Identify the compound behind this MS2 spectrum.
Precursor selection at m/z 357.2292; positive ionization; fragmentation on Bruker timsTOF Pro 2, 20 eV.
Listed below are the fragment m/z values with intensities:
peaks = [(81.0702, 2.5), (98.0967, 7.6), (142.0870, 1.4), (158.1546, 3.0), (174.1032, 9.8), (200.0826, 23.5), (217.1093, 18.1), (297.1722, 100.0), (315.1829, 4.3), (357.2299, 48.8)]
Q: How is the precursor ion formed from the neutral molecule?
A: [M+H]+
Q: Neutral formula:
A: C20H28N4O2
Q: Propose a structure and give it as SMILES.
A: Cc1nn(-c2ccccc2)cc1NC(=O)NC1CCC(OC(C)C)CC1
